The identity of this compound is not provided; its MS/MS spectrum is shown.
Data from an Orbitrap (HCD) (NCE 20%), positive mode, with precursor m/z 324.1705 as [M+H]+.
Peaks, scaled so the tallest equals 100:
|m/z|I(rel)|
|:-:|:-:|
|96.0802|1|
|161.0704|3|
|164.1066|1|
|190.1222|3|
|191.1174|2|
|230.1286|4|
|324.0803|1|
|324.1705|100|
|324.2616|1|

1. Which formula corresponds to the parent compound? C19H21N3O2
2. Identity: 2-[4-(2-Phenoxyethyl)piperazin-1-yl]-1,3-benzoxazole
3. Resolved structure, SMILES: N1(c2nc3ccccc3o2)CCN(CCOc2ccccc2)CC1
